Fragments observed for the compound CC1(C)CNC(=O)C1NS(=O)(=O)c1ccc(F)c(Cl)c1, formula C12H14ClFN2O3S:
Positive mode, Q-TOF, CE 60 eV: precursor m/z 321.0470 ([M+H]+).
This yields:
74.0154 = 9 C6H2+, 78.9406 = 5, 93.0139 = 7 C6H2F+, 94.0216 = 6 C6H3F+, 104.9911 = 10, 108.9844 = 38 C6H2Cl+, 113.9935 = 5, 128.9908 = 100 C6H3ClF+, 148.9629 = 31 C5H3ClFS+, 156.9973 = 11, 176.9572 = 11 C6H3ClFOS+
